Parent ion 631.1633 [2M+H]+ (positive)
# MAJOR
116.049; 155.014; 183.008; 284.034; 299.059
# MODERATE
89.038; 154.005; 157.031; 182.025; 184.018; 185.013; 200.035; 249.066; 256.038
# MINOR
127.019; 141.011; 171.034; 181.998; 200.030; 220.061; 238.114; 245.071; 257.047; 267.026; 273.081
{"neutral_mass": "315.0775", "formula": "C16H14ClN3O2", "fragments": "249.066 C15H9N2O2+, 154.005 C7H5ClNO+, 141.011 C7H6ClO+, 116.049 C8H6N+, 89.038 C7H5+", "groups": "amide; methoxy; aniline nitrogen; nitrile; benzene ring; aryl chloride", "smiles": "COc1c(NCc2cccc(C#N)c2)cc(Cl)cc1C(N)=O", "instrument": "Bruker timsTOF Pro 2", "collision_energy": "60 eV", "ccs": "227.0"}
